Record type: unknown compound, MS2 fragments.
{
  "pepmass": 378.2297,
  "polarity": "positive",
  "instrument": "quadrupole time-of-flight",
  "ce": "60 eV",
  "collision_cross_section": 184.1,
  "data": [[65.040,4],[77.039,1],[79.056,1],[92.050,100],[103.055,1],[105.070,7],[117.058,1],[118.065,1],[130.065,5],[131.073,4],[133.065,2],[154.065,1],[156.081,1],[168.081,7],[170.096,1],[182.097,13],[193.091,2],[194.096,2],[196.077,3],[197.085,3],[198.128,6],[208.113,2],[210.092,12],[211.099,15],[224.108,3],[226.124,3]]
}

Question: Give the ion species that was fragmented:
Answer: [M+H]+
Question: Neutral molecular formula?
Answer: C22H27N5O
Question: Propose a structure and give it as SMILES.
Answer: Cc1cc(CN2CCCC(n3cncn3)C2)cc(C)c1OCc1ccccn1
